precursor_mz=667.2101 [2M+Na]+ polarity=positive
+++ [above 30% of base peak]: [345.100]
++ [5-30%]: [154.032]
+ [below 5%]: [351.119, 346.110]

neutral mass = 322.1100
formula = C14H18N4O3S
smiles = c1(CCC)ncc(C(=O)N2CCOCC2c2nnc(C)o2)s1
instrument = Bruker timsTOF Pro 2
collision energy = 60 eV
ccs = 253.9
